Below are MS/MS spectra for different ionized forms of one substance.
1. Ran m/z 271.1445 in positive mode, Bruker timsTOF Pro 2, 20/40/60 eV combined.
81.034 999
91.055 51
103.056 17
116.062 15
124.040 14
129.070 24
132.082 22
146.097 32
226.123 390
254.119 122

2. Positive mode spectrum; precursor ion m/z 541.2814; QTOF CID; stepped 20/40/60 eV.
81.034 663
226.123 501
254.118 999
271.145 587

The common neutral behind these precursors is 270.1372 from 271.1445 as [M+H]+, 270.1371 from 541.2814 as [2M+H]+.
Formula: C16H18N2O2
Fragments: from the [M+H]+ precursor, 254.119 C16H16NO2+, 226.123 C15H16NO+, 146.097 C10H12N+, 91.055 C7H7+, 81.034 C5H5O+
Smiles: O=C(c1ccc(CN)o1)N1CCc2ccccc2C1C
